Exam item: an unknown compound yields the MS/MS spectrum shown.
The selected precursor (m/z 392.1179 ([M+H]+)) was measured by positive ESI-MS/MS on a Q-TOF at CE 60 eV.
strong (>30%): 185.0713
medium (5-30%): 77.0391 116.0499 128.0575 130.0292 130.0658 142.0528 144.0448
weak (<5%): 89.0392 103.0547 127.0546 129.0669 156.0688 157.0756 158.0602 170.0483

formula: C20H17N5O2S
smiles: COc1ccc(-c2nsc(NC(=O)c3cn(C)nc3-c3ccccc3)n2)cc1
name: N-[3-(4-methoxyphenyl)-1,2,4-thiadiazol-5-yl]-1-methyl-3-phenyl-1H-pyrazole-4-carboxamide
